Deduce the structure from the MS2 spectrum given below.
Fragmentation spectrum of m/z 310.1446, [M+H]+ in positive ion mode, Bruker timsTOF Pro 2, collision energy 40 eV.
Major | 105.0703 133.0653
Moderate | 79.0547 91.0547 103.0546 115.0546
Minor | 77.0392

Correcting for [M+H]+, the parent compound comes out at 310.1446 - 1.0073 = 309.1373 Da.
31 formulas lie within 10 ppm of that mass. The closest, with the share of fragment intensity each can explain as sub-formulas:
C12H19N7OS +0.5 ppm, 100%
C16H20FNO4 -1.0 ppm, 100%
C19H19NO3 +2.7 ppm, 100%
C14H20ClN5O +5.5 ppm, 100%
C13H20N5O2P +6.0 ppm, 100%
Rather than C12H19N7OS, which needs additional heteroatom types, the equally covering C19H19NO3 is selected (+2.7 ppm, RDBE 11).
Here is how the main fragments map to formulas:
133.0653 C9H9O+, loss of C10H11NO2
115.0546 C9H7+, loss of C10H13NO3
105.0703 C8H9+, loss of C11H11NO3
103.0546 C8H7+, loss of C11H13NO3
91.0547 C7H7+, loss of C12H13NO3; benzyl/tropylium
79.0547 C6H7+, loss of C13H13NO3
77.0392 C6H5+, loss of C13H15NO3; phenyl
Matched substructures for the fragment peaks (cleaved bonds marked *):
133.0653 *C(=O)c1ccccc1CC
105.0703 *c1ccccc1CC
103.0546 *c1ccccc1CC
91.0547 *Cc1ccccc1*
With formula C19H19NO3, the structure that explains the spectrum is C1CN(C(=O)c2ccccc2CC)Cc2c1cccc2C(=O)O.
